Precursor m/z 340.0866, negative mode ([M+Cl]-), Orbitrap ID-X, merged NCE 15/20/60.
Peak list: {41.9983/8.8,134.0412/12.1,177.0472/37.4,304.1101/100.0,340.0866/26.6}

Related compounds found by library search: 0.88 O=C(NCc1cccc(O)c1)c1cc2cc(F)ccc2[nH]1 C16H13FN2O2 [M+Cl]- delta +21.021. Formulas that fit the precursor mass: C15H16FN3O3 (-1.2 ppm), C9H17FN7O2P (+2.2 ppm), C16H20NO3P (-2.9 ppm), C9H22Cl2FN5O (-4.4 ppm), C12H17F2N3O4 (-5.0 ppm); 21 CHNOPSFCl formulas within 5 ppm. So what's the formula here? C15H16FN3O3. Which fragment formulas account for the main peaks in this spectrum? 304.1101 C15H15FN3O3-, 177.0472 C9H6FN2O-, 134.0412 C8H5FN-, 41.9983 CNO-. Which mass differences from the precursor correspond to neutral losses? ClH (hydrogen chloride) to 304.1101. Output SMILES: NC(=O)C1(O)CCN(C(=O)c2cc3c(F)cccc3[nH]2)CC1.
